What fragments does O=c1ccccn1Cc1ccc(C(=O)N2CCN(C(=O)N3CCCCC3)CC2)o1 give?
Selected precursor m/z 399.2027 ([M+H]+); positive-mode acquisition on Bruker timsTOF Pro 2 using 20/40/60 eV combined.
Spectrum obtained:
# 30-100%
109.029 [C6H5O2+]; 112.077 [C6H10NO+]; 221.093 [C11H13N2O3+]; 304.166 [C16H22N3O3+]
# 5-30%
69.070 [C5H9+]; 81.034 [C5H5O+]; 83.061 [C4H7N2+]; 110.061 [C6H8NO+]; 111.056 [C5H7N2O+]; 193.098 [C10H13N2O2+]; 399.203 [C21H27N4O4+]
# 0-5%
84.081 [C5H10N+]; 95.050 [C6H7O+]; 139.051 [C6H7N2O2+]; 191.083 [C10H11N2O2+]; 194.129 [C10H16N3O+]; 195.137; 196.145 [C10H18N3O+]; 222.124 [C11H16N3O2+]
CCS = 189.0
